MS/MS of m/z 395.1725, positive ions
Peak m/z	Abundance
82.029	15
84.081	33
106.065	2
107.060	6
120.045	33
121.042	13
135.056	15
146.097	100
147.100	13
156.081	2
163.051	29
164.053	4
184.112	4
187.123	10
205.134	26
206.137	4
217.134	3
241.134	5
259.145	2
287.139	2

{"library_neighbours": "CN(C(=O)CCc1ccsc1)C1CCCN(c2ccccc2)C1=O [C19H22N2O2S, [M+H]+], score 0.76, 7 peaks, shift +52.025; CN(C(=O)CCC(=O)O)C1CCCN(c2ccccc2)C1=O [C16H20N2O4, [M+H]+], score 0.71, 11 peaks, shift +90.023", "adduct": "[M+H]+", "candidate_formulas": "C14H28ClN6O3P (+0.8 ppm), C21H22N4O4 (+2.8 ppm), C18H23F5N2O2 (-7.0 ppm), C10H24F2N6O8 (+7.2 ppm), C26H22N2O2 (-7.4 ppm); 116 CHNOPSFCl formulas within 10 ppm", "formula": "C21H22N4O4", "diagnostic_ions": "84.081 = tetrahydropyridinium (piperidine type)", "groups": "amide; lactam; benzene ring; furan", "smiles": "CN(C(=O)CCc1nc(-c2ccco2)no1)C1CCCN(c2ccccc2)C1=O", "instrument": "Bruker timsTOF Pro 2", "collision_energy": "40 eV", "ccs": "185.3"}
